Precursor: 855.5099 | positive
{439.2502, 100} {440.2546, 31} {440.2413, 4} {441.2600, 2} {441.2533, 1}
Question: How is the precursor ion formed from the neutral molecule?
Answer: [2M+Na]+
Question: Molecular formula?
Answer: C23H33FN4O2
Question: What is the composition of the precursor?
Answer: C46H66F2N8NaO4+
Question: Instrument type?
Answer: Bruker timsTOF Pro 2
Question: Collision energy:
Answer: 40 eV
Question: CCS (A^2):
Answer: 284.8
